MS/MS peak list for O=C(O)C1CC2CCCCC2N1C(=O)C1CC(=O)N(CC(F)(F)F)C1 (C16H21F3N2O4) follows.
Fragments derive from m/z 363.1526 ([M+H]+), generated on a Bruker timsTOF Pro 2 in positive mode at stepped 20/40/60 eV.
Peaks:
79.056 9
81.071 10 C6H9+
107.086 10
124.113 100 C8H14N+
166.049 21
170.119 14 C9H16NO2+
224.129 8
252.124 11 C13H18NO4+
317.149 95 C15H20F3N2O2+
363.154 80 C16H22F3N2O4+
CCS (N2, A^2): 179.0
